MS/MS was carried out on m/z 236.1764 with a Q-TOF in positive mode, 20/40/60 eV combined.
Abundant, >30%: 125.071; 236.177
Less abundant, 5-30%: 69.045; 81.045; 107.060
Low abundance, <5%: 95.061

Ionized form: [M+H-NH3]+
Which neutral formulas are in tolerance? C10H25FN4O2 (-1.9 ppm), C13H24N4O (+2.6 ppm)
Chemical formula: C13H24N4O
Hydrogen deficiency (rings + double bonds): 4
Annotated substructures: alcohol; primary amine; tertiary amine; pyrazole
Structure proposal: NC1CCCCCN(CC(O)Cn2cccn2)C1
